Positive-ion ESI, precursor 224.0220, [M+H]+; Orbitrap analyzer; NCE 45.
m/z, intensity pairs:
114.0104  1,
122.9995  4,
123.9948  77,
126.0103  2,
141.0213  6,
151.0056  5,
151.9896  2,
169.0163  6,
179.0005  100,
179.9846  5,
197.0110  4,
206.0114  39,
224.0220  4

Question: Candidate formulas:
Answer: C9H6ClN3O2 (-0.6 ppm), C6H9NO6S (-1.5 ppm), C5H4F3N5S (+3.5 ppm); 7 CHNOPSFCl formulas within 5 ppm
Question: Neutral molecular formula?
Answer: C9H6ClN3O2
Question: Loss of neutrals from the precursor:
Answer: H2O (water) to 206.0114
Question: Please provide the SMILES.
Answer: O=C(O)c1cc(Cl)ccc1-n1cncn1
Question: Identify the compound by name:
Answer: 5-CHLORO-2-(1H-1,2,4-TRIAZOL-1-YL)BENZOIC ACID
